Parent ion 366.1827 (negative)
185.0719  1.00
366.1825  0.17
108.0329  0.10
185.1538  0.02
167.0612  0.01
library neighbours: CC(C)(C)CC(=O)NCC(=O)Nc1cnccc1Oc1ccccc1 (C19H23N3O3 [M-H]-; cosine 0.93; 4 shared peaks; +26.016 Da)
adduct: [M-H]-
neutral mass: 367.1896
candidate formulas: C21H25N3O3 (+1.0 ppm), C13H26F5N3O3 (+1.5 ppm), C11H26FN9O2S (-3.9 ppm), C19H24F3N3O (+7.7 ppm); 48 CHNOPSFCl formulas within 10 ppm
formula: C21H25N3O3
fragments: 185.0719 C11H9N2O-, 108.0329 C5H4N2O-
smiles: CC(=O)N1CCC(CCC(=O)Nc2cnccc2Oc2ccccc2)CC1
instrument: Bruker timsTOF Pro 2
collision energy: 20/40/60 eV combined
ccs: 193.0
